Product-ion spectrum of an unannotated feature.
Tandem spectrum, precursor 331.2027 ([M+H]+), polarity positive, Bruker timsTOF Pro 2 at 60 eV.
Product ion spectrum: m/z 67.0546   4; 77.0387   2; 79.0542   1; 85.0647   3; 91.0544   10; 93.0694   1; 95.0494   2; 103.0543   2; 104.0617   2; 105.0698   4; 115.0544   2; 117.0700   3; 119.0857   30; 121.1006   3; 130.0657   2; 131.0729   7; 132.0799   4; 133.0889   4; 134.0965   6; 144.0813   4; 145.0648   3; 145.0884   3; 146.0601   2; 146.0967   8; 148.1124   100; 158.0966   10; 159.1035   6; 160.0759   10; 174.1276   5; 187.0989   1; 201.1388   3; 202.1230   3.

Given [M+H]+, one obtains M = 331.2027 - 1.0073 = 330.1954 Da.
10 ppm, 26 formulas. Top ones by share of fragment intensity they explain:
C19H26N2O3 +3.3 ppm, 94%
C17H23FN6 -4.2 ppm, 86%
C14H24F2N6O -7.7 ppm, 81%
C12H23FN8O2 +7.9 ppm, 82%
The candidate C19H26N2O3 wins on explained fragment intensity; error +3.3 ppm, RDBE 8.
Formulas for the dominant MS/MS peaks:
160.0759 C10H10NO+, loss of C9H17NO2
158.0966 C11H12N+, loss of C8H15NO3
148.1124 C10H14N+, loss of C9H13NO3
146.0967 C10H12N+, loss of C9H15NO3
134.0965 C9H12N+, loss of C10H15NO3
131.0729 C9H9N+, loss of C10H18NO3
119.0857 C9H11+, loss of C10H16N2O3
Which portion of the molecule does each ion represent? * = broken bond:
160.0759 *C(=O)N(*)c1c(C)cc(C)cc1C
158.0966 *CCN(*)c1c(C)cc(C)cc1C
148.1124 *CN(*)c1c(C)cc(C)cc1C
146.0967 *CN(*)c1c(C)cc(C)cc1C
It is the C19H26N2O3 compound drawn as Cc1cc(C)c(N2CCC(NC(=O)C3(O)CCCC3)C2=O)c(C)c1.
